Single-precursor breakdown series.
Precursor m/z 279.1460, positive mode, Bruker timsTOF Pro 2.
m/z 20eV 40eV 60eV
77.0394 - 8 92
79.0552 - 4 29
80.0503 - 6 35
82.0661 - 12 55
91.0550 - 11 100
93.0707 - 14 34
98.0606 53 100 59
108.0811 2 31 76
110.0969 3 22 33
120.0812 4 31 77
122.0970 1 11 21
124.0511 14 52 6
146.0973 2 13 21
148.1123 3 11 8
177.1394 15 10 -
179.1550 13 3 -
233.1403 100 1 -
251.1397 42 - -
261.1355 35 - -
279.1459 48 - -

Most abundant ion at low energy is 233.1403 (C12H17N4O+); at high energy it is 91.0550 (C7H7+).
Adduct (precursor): [M+H]+. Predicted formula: C13H18N4O3. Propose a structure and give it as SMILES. Cc1c(C(=O)N2CCC3(C(=O)O)CCCC23)nnn1C.
